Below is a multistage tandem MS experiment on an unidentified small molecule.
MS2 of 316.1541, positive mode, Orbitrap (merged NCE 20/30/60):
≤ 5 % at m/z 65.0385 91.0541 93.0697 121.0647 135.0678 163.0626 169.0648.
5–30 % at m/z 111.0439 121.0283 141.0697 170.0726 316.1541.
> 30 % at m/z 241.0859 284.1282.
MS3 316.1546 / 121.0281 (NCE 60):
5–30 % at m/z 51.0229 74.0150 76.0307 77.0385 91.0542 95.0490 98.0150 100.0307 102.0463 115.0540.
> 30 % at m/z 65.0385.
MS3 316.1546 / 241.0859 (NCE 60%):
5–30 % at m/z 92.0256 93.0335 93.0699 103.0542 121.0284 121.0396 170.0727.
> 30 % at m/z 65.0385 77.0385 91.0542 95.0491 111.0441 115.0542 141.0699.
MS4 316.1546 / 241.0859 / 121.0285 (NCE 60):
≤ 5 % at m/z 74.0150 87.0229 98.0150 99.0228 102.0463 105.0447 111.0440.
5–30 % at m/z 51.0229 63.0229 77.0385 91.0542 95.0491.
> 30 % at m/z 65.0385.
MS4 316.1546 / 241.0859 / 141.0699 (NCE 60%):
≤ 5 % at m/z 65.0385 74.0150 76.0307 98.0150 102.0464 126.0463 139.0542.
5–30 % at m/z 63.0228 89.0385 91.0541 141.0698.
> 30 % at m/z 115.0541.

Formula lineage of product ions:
C18H22NO4+, minus C11H17NO2 gives C7H5O2+
C18H22NO4+, minus C3H9NO gives C15H13O3+, minus C8H8O gives C7H5O2+
1. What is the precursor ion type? [M+H]+
2. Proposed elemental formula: C18H21NO4
3. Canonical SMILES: COCCNC(=O)c1cccc(OCCOc2ccccc2)c1
